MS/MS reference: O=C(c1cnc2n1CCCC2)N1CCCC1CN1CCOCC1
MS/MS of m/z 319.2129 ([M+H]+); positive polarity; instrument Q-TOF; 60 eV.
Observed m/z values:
[232.145, 61] <C13H18N3O+>; [149.071, 1000] <C8H9N2O+>; [135.092, 20] <C8H11N2+>; [122.084, 42] <C7H10N2+>; [121.077, 76] <C7H9N2+>
[121.040, 21] <C6H5N2O+>; [107.024, 168] <C5H3N2O+>; [94.066, 33] <C6H8N+>
